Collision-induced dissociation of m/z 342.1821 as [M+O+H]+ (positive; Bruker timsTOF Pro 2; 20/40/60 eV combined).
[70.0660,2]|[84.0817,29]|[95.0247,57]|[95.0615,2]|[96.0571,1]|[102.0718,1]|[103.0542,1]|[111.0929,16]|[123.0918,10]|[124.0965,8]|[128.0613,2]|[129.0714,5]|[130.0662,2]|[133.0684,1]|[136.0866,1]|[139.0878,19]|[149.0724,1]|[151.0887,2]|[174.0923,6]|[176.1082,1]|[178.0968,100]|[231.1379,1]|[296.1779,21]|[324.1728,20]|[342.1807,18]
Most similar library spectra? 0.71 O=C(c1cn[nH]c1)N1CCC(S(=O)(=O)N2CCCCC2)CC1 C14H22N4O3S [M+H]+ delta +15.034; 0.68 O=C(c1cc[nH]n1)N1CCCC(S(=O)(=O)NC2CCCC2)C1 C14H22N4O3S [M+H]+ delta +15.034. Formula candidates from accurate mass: C19H23N3O2 (+2.7 ppm), C14H24ClN7 (+5.3 ppm), C16H24F5N (-9.2 ppm); 28 CHNOPSFCl formulas within 10 ppm. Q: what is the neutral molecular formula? C19H23N3O2. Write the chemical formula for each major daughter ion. 324.1728 C19H22N3O2+, 296.1779 C18H22N3O+, 178.0968 C9H12N3O+, 174.0923 C11H12NO+, 139.0878 C7H11N2O+, 123.0918 C7H11N2+, 111.0929 C6H11N2+, 84.0817 C5H10N+. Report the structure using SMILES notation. C(C(=O)N1CCC2(C1)OCc1ccccc12)c1c(C)nn(C)c1C.
